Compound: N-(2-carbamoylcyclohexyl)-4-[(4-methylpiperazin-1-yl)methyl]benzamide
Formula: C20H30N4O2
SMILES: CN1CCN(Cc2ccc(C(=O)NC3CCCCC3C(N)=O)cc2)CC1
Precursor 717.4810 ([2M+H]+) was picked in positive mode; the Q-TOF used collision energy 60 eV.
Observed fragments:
99.092 <7> = C5H11N2+, 109.065 <4> = C7H9O+, 134.061 <6> = C8H8NO+, 214.124 <3> = C14H16NO+, 216.150 <7> = C13H18N3+, 217.135 <18> = C13H17N2O+, 235.145 <6>, 241.134 <5> = C15H17N2O+, 242.118 <7> = C15H16NO2+, 259.145 <50> = C15H19N2O2+, 342.218 <100> = C20H28N3O2+, 359.245 <78> = C20H31N4O2+
